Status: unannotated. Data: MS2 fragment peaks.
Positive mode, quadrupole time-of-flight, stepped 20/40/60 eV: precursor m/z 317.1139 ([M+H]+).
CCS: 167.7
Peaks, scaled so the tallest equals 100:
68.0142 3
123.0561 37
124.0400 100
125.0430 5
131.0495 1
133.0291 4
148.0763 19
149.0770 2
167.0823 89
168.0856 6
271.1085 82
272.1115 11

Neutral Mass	316.1059
Precursor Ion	C16H17N2O5+
Fragments	271.1085 C15H15N2O3+; 167.0823 C8H11N2O2+; 148.0763 C9H10NO+; 124.0400 C6H6NO2+; 123.0561 C6H7N2O+
Neutral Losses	CH2O2 (formic acid (or H2O + CO)) to 271.1085
Formula	C16H16N2O5
Rdbe	10
Groups	carboxylic acid; amide; benzene ring
Smiles	CCc1ocnc1C(=O)N1CCOc2ccccc2C1C(=O)O
